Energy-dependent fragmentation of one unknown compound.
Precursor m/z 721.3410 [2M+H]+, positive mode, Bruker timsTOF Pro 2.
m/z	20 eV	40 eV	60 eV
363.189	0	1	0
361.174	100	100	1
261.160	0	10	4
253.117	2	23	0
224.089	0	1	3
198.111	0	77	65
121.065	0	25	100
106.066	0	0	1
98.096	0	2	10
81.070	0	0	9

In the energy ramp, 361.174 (C17H24F3N2O3+) starts as the base peak and 121.065 (C8H9O+) ends as it.
{"fragments": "361.174 C17H24F3N2O3+; 253.117 C10H16F3N2O2+; 198.111 C8H15F3NO+; 121.065 C8H9O+", "formula": "C17H23F3N2O3", "smiles": "COc1ccc(CNC(=O)NC2CCCC(OCC(F)(F)F)C2)cc1"}
